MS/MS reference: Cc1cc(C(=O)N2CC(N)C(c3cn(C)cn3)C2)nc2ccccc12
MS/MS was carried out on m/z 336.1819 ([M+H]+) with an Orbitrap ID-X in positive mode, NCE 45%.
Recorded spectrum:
strong (>30%): 109.076 [C6H9N2+] 121.076 [C7H9N2+] 150.103 [C8H12N3+] 160.076
medium (5-30%): 68.049 [C4H6N+] 83.060 [C4H7N2+] 95.060 [C5H7N2+] 119.061 [C7H7N2+] 123.092 [C7H11N2+] 133.076 [C8H9N2+] 142.065 [C10H8N+] 144.081 [C10H10N+] 188.071 199.087 [C12H11N2O+] 210.103 [C13H12N3+]
weak (<5%): 94.065 [C6H8N+] 148.087 [C8H10N3+] 164.082 [C8H10N3O+] 193.109 [C9H13N4O+] 289.145 [C18H17N4+]
